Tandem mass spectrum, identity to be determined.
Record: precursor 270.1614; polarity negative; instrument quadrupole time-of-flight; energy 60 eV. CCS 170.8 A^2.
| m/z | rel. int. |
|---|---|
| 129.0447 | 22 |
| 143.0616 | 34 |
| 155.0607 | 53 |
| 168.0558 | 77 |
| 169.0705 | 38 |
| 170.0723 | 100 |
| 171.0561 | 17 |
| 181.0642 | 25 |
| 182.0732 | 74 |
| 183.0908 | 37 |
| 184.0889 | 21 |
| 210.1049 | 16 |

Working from [M-H]-: M = 270.1614 + 1.0073 = 271.1687 Da.
Mass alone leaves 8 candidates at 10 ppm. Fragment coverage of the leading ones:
C8H23ClFN7 -0.3 ppm, 25%
C16H21N3O +0.8 ppm, 93%
C14H26NO2P -5.3 ppm, 51%
C15H26ClNO -6.0 ppm, 51%
C9H18FN9 +6.5 ppm, 82%
Fragment-based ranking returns C16H21N3O; error = +0.8 ppm, RDBE = 8.
With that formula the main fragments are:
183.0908 C12H11N2-, loss of C4H9NO
182.0732 C11H8N3-, loss of C5H12O
170.0723 C10H8N3-, loss of C6H12O
168.0558 C10H6N3-, loss of C6H14O
155.0607 C10H7N2-, loss of C6H13NO
Interpreted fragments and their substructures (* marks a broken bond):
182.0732 *c1ccc2ncnc(NC3(*)CC3)c2c1
Annotation: CC(C)c1ccc2ncnc(NC3(C(C)O)CC3)c2c1, C16H21N3O
